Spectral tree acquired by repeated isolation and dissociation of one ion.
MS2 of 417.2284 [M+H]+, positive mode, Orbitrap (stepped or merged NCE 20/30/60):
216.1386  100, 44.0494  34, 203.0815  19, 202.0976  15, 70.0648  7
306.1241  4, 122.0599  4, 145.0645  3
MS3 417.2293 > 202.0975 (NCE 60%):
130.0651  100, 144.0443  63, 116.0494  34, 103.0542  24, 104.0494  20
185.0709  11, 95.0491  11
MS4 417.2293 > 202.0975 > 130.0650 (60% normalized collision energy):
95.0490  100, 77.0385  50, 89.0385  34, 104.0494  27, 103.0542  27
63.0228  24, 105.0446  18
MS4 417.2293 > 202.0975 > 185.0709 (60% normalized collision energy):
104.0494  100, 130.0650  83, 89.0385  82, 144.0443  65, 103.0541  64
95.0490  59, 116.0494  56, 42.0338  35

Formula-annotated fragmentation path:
C25H29N4O2+ -(C14H17NO)-> C11H12N3O+ -(C2H4N2O)-> C9H8N+
C25H29N4O2+ -(C14H17NO)-> C11H12N3O+ -(H3N)-> C11H9N2O+
Question: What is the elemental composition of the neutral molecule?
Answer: C25H28N4O2
Question: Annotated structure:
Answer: Cc1[nH]c(-c2ccccc2)nc1C(=O)NC1CC2(CCN(C)CC2)Oc2ccccc21
